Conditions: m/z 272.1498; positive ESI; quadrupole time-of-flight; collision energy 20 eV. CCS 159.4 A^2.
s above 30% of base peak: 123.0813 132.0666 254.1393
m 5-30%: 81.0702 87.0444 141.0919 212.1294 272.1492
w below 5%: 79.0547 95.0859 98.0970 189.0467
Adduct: [M+H]+
Neutral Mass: 271.1420
Precursor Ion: C13H22NO5+
Fragments: 254.1393 C13H20NO4+, 132.0666 C5H10NO3+, 123.0813 C8H11O+
Neutral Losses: H2O (water) to 254.1393
Formula: C13H21NO5
Rdbe: 4
Groups: carboxylic acid; amide
Smiles: C1OCCOC1C(=O)NC1(CC(=O)O)CCCCC1
